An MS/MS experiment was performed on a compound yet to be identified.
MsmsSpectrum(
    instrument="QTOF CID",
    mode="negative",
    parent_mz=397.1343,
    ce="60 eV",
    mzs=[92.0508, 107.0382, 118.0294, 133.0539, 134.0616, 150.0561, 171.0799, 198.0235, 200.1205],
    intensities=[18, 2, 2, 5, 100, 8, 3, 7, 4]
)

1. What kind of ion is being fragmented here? [M-H]-
2. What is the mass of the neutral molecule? 398.1413
3. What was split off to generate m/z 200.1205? C8H7NO3S
4. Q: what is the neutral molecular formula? C20H22N4O3S
5. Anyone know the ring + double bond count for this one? 12
6. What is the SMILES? CCCc1ccc(-c2cc(NS(=O)(=O)c3ccc(NC(C)=O)cc3)[nH]n2)cc1
7. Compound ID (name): N-(4-{[3-(4-propylphenyl)-1H-pyrazol-5-yl]sulfamoyl}phenyl)acetamide
